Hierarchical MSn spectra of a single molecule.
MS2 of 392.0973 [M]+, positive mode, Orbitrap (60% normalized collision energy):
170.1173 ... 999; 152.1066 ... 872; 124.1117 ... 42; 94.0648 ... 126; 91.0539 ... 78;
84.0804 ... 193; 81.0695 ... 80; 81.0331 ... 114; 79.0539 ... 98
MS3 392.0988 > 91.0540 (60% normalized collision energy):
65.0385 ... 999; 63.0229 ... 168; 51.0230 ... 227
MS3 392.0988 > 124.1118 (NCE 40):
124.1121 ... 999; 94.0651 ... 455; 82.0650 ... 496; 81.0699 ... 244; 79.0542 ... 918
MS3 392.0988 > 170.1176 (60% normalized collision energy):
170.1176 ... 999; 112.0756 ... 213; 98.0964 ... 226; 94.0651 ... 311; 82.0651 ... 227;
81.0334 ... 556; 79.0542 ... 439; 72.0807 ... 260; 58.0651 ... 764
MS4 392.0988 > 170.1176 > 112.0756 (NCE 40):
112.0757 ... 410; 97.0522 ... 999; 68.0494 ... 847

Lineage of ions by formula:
C19H22NO4S2+ -(C12H15NO4S2)-> C7H7+
C19H22NO4S2+ -(C11H8O4S2)-> C8H14N+
C19H22NO4S2+ -(C10H6O2S2)-> C9H16NO2+ -(C3H6O)-> C6H10NO+
Write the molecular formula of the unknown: C19H22NO4S2+
What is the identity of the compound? Tiotropium
Annotation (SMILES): C[N+]1(C)C2CC(OC(=O)C(O)(c3cccs3)c3cccs3)CC1C1OC12
